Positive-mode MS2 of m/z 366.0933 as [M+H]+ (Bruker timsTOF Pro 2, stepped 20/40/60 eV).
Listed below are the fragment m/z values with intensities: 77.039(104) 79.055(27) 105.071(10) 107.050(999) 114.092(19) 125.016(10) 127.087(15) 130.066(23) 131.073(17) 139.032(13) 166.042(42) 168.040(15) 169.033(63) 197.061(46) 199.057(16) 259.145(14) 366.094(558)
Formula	C18H20ClNO3S
Smiles	CS(=O)(=O)c1ccc(CN2CCOC(c3ccc(Cl)cc3)C2)cc1
